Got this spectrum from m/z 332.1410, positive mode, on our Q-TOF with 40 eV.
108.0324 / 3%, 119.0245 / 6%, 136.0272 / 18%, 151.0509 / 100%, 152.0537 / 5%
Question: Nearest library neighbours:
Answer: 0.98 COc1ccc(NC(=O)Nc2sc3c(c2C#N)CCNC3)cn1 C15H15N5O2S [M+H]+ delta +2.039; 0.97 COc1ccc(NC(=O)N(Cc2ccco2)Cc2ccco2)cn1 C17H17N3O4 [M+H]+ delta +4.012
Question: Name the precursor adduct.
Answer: [M+H]+
Question: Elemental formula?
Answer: C17H18FN3O3
Question: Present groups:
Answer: methoxy; urea; benzene ring; pyridine; morpholine; aryl fluoride
Question: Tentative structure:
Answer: COc1ccc(NC(=O)N2CCOC(c3ccc(F)cc3)C2)cn1
